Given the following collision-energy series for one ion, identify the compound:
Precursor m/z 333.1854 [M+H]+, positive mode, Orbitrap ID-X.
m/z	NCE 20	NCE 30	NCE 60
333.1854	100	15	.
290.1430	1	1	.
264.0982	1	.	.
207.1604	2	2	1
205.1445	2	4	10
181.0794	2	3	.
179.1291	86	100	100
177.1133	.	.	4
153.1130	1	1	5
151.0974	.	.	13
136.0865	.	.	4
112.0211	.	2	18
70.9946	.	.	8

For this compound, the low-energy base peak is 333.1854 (C16H25N6S+) and the high-energy base peak is 179.1291 (C9H15N4+).
1. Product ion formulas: 205.1445 C11H17N4+, 179.1291 C9H15N4+, 151.0974 C7H11N4+, 112.0211 C5H6NS+
2. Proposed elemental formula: C16H24N6S
3. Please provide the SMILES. c1sc(C)nc1CN1CCN(c2nc(C)cc(NCC)n2)CC1
